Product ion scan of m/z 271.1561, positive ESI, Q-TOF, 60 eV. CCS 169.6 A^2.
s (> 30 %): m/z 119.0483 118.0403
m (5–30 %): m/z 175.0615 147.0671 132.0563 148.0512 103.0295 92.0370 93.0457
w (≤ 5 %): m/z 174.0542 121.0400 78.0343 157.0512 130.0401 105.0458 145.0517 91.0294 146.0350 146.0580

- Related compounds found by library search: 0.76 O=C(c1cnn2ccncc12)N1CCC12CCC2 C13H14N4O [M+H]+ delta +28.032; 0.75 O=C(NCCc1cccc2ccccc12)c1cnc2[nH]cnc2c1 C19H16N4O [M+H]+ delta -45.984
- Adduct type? [M+H]+
- Formula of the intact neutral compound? C15H18N4O
- The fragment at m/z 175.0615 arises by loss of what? C7H12
- What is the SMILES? C(=O)(c1cnc2[nH]cnc2c1)N1CCC1C1CCCC1
